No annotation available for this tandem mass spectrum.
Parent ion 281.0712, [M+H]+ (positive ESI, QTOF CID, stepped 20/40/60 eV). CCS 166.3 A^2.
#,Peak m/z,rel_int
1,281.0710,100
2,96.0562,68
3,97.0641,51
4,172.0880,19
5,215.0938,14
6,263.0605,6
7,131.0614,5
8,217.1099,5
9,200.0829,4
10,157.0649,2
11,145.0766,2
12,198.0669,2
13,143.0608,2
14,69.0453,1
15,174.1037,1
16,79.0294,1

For [M+H]+ the neutral molecule weighs 281.0712 - 1.0073 = 280.0639.
43 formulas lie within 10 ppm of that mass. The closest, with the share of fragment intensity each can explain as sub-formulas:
C8H13FN4O4S -0.8 ppm, 96%
C11H12N4O3S +3.3 ppm, 100%
C9H9FN8S -5.6 ppm, 93%
Top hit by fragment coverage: C11H12N4O3S [+3.3 ppm, RDBE 8]
Fragment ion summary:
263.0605 C11H11N4O2S+, loss of water (H2O)
96.0562 C4H6N3+, loss of C7H7NO3S
Possible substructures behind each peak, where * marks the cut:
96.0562 *Nc1ccn(C)n1
Pretty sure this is 4-[(1-methyl-1H-pyrazol-3-yl)sulfamoyl]benzamide, C11H12N4O3S, SMILES Cn1ccc(NS(=O)(=O)c2ccc(C(N)=O)cc2)n1.
